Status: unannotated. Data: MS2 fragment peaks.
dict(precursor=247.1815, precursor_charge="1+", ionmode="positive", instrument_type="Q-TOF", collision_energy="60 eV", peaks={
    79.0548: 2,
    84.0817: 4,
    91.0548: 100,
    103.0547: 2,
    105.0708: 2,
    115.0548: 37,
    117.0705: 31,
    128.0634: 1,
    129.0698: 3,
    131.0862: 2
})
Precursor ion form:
[M+H]+
Annotate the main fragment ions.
129.0698 C10H9+, 117.0705 C9H9+, 115.0548 C9H7+, 91.0548 C7H7+, 84.0817 C5H10N+
Interpret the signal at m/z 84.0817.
C5H10N+
Best-fit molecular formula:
C15H22N2O
Ring/double-bond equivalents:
6
Annotation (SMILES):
C1CCCN(C(=O)CCN)C1Cc1ccccc1
Record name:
3-amino-1-(2-benzylpiperidin-1-yl)propan-1-one
